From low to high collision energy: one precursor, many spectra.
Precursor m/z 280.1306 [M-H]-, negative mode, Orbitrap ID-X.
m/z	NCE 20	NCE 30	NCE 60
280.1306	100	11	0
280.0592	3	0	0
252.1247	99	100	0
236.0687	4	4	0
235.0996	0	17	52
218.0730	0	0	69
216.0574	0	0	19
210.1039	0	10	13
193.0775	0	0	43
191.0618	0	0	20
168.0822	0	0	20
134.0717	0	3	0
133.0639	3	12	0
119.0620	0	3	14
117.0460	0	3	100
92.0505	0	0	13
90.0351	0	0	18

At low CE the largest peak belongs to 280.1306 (C14H14N7-); by high CE, 117.0460 (C7H5N2-) is largest.
1. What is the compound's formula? C14H15N7
2. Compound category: Benzene and substituted derivatives / Phenylhydrazines
3. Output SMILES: N=C(N)c1ccc(N=NNc2ccc(C(=N)N)cc2)cc1
4. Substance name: Diminazene
